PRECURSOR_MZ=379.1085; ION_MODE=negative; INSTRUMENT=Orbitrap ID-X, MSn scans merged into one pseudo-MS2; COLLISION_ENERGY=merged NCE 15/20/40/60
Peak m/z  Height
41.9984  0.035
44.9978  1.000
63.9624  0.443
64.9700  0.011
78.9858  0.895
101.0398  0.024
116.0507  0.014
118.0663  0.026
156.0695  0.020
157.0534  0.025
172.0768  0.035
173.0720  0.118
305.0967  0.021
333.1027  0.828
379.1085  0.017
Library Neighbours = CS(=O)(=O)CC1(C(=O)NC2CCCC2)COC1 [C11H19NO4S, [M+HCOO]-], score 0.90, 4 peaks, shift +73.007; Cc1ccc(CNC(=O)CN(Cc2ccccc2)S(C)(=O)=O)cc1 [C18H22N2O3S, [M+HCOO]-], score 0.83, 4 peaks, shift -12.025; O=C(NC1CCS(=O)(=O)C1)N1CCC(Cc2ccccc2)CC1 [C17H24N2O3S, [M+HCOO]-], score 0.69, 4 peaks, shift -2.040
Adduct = [M+HCOO]-
Formula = C15H18N4O3S
Fragments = 333.1027 C15H17N4O3S-, 78.9858 CH3O2S-, 63.9624 O2S-, 41.9984 CNO-
Neutral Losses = CH2O2 (formic acid from the adduct) to 333.1027
Diagnostic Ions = 41.9984 = cyanate
Rdbe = 9
Groups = amide; sulfone; benzene ring; pyrrolidine
Smiles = CS(=O)(=O)C1CCN(C(=O)Cn2cc(-c3ccccc3)nn2)C1
Name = 1-(3-methanesulfonylpyrrolidin-1-yl)-2-(4-phenyl-1H-1,2,3-triazol-1-yl)ethan-1-one
